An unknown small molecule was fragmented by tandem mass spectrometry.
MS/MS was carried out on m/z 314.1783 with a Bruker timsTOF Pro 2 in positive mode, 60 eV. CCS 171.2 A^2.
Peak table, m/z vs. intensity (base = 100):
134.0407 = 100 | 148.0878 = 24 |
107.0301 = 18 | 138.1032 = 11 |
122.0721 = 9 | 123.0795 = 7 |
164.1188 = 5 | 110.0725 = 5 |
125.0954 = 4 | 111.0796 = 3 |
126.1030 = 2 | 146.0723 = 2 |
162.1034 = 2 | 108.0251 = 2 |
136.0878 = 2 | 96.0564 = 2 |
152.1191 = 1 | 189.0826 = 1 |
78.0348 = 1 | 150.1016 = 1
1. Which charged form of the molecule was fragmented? [M+H]+
2. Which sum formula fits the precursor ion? C17H21FN5+
3. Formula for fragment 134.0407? C8H5FN+
4. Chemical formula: C17H20FN5
5. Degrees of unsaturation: 10
6. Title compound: 4-fluoro-3-({[2-(propan-2-yl)-5H,6H,7H,8H-[1,2,4]triazolo[1,5-a]pyridin-6-yl]amino}methyl)benzonitrile
7. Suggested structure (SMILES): CC(C)c1nc2n(n1)CC(NCc1cc(C#N)ccc1F)CC2
